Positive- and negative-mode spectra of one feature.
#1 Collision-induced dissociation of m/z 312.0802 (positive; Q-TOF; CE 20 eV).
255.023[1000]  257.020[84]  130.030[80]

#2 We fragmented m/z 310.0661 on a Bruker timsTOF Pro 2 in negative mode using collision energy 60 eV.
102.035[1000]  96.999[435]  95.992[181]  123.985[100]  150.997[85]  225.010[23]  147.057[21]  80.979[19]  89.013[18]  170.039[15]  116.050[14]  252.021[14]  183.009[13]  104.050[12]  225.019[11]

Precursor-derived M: 311.0729 from 312.0802 as [M+H]+, 311.0734 from 310.0661 as [M-H]-.
- Composition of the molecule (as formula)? C16H13N3O2S
- Major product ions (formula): from the [M-H]- precursor, 150.997 C6H3N2OS-, 123.985 C5H2NOS-, 102.035 C7H4N-, 96.999 C4H3NS-, 95.992 C4H2NS-
- Propose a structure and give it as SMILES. N#Cc1cccc(C(=O)Nc2sccc2C(=O)NC2CC2)c1
